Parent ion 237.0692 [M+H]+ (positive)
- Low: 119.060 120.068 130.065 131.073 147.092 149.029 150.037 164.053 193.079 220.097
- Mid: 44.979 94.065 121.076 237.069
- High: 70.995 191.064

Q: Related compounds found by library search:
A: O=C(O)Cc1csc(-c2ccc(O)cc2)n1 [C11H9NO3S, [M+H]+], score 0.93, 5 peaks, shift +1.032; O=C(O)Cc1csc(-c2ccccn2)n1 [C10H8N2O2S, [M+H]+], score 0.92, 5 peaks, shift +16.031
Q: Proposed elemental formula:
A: C11H12N2O2S
Q: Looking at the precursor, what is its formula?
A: C11H13N2O2S+
Q: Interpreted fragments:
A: 191.064 C10H11N2S+, 94.065 C6H8N+
Q: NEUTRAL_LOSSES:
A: CH2O2 (formic acid (or H2O + CO)) to 191.064
Q: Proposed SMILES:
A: Cc1ccc(C)n1-c1nc(CC(=O)O)cs1
Q: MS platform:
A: Orbitrap ID-X
Q: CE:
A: NCE 20/30/60 merged
